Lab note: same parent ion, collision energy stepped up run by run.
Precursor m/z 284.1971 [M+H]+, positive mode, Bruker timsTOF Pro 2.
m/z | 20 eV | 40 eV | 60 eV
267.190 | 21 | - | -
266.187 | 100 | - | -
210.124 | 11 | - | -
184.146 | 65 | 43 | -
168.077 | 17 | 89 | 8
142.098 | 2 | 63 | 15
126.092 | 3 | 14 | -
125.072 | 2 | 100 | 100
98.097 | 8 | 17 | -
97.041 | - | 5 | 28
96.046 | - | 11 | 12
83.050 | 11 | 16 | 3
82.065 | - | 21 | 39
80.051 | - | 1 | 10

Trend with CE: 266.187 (C14H24N3O2+) dominant early, 125.072 (C6H9N2O+) dominant late.
Question: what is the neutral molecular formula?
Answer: C14H25N3O3
Question: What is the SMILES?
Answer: N1(C(C)C)C(=O)NC2CN(C(=O)CC(C)(C)O)CCC21
Question: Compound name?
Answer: (3aR,7aS)-5-(3-hydroxy-3-methylbutanoyl)-1-(propan-2-yl)-octahydro-1H-imidazo[4,5-c]pyridin-2-one
